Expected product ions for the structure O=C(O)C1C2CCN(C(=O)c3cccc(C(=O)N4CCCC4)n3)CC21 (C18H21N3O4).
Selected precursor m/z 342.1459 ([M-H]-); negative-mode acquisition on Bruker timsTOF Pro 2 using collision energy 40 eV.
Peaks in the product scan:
78.0350 0.18 [C5H4N-]
94.0298 0.68 [C5H4NO-]
145.0432 0.14
145.0735 0.11
147.0945 0.11 [C9H11N2-]
171.0552 0.14 [C10H7N2O-]
175.0856 1.00 [C10H11N2O-]
214.1326 0.11
243.1137 0.68 [C14H15N2O2-]
269.1292 0.15 [C16H17N2O2-]
270.1280 0.11
270.1629 0.12 [C16H20N3O-]
280.1464 0.10 [C17H18N3O-]
296.1023 0.43 [C16H14N3O3-]
296.1157 0.14 [C17H16N2O3-]
342.1470 0.40 [C18H20N3O4-]
